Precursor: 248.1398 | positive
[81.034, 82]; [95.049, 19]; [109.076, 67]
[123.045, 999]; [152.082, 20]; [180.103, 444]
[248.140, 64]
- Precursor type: [M+H]+
- What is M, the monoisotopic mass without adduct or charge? 247.1321
- Formula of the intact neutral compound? C13H17N3O2
- Annotate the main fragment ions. 180.103 C10H14NO2+; 123.045 C7H7O2+; 81.034 C5H5O+
- Which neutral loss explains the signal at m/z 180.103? C3H4N2
- Which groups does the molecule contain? amide; furan; pyrazole
- Best-matching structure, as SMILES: c1(C)oc(C)cc1C(=O)NCCCn1cccn1
- Instrument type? Bruker timsTOF Pro 2
- Collision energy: 20/40/60 eV combined
- Collision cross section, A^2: 156.2
